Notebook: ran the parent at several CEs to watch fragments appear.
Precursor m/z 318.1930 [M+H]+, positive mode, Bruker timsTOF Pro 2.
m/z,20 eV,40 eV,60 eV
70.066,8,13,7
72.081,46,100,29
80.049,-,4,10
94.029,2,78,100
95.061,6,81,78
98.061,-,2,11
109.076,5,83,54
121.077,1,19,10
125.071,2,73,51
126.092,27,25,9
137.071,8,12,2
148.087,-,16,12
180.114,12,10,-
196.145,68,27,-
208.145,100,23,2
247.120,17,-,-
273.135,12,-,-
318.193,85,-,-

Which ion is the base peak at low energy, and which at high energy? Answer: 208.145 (C11H18N3O+) and 94.029 (C5H4NO+), respectively.
1. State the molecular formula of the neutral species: C16H23N5O2
2. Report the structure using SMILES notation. CCN1CCOC(CNC(=O)c2ccc[nH]2)C1c1cnn(C)c1
